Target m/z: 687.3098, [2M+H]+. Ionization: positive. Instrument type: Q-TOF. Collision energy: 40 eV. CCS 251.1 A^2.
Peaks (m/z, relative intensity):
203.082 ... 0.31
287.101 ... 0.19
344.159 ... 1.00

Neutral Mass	343.1508
Formula	C16H20F3N3O2
